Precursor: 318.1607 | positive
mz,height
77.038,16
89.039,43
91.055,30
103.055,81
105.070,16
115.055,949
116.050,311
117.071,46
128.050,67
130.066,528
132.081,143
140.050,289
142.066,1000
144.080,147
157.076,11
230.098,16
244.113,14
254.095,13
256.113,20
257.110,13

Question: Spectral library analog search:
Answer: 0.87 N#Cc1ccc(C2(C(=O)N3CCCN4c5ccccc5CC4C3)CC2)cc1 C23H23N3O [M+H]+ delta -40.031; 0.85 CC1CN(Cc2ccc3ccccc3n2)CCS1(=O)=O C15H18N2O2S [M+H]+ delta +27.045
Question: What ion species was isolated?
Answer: [M+H]+
Question: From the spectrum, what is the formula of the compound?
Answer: C20H19N3O
Question: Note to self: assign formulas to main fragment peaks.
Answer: 144.080 C10H10N+; 142.066 C10H8N+; 140.050 C10H6N+; 132.081 C9H10N+; 130.066 C9H8N+; 116.050 C8H6N+; 115.055 C9H7+; 103.055 C8H7+
Question: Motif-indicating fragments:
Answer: 91.055 = benzyl/tropylium
Question: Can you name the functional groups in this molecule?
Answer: amide; tertiary amine; benzene ring; pyridine
Question: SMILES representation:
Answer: c1ccc2ccc(CN3CCc4ccccc4C3C(N)=O)nc2c1
Question: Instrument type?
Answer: Bruker timsTOF Pro 2
Question: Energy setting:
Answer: 60 eV
Question: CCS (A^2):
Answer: 173.1
